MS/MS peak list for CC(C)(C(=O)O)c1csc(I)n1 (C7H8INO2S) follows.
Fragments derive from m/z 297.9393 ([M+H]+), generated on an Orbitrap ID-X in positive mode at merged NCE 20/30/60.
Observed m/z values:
<peaks>
- 251.9337 | 999 "C6H7INS+",
- 65.0381 | 142,
- 297.9393 | 135 "C7H9INO2S+",
- 66.0460 | 106,
- 99.0258 | 74,
- 223.9025 | 65 "C4H3INS+",
- 241.9129 | 38 "C4H5INOS+",
- 125.0289 | 33 "C6H7NS+",
- 58.9946 | 29,
- 124.0211 | 25 "C6H6NS+"
</peaks>
